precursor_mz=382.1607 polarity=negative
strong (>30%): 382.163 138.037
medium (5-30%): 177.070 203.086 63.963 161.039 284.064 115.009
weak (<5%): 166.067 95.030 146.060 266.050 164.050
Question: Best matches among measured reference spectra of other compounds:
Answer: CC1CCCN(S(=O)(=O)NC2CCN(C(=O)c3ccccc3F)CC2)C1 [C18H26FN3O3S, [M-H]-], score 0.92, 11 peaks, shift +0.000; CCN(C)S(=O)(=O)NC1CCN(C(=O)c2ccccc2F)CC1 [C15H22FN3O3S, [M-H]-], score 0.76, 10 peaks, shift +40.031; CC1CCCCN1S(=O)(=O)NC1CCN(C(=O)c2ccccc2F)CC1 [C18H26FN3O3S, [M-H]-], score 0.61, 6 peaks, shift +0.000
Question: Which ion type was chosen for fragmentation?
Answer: [M-H]-
Question: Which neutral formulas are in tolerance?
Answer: C18H26FN3O3S (+0.2 ppm), C15H30NO8P (-7.6 ppm), C14H27F5NO3P (+8.1 ppm), C12H26ClF4N5O2 (-8.2 ppm), C11H27ClN9O2P (-8.9 ppm); 80 CHNOPSFCl formulas within 10 ppm
Question: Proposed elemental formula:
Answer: C18H26FN3O3S
Question: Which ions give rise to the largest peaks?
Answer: 203.086 C8H15N2O2S-; 177.070 C6H13N2O2S-; 138.037 C7H5FNO-
Question: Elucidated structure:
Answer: O=C(c1ccccc1F)N1CCC(NS(=O)(=O)N2CCCCCC2)CC1
Question: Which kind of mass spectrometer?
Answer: Bruker timsTOF Pro 2
Question: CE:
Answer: 40 eV
Question: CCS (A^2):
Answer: 194.8
